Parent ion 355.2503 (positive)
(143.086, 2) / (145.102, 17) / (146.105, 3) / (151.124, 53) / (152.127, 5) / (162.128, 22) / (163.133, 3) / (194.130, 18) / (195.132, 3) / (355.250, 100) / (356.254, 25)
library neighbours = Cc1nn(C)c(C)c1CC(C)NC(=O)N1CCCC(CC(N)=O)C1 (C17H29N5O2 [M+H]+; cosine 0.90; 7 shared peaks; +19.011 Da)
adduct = [M+H]+
neutral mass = 354.2420
formula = C21H30N4O
fragments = 194.130 C10H16N3O+; 162.128 C11H16N+; 151.124 C9H15N2+; 145.102 C11H13+
smiles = Cc1ccc(CC2CN(C(=O)NC(C)Cc3c(C)nn(C)c3C)C2)cc1
instrument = Bruker timsTOF Pro 2
collision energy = 20 eV
ccs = 179.8
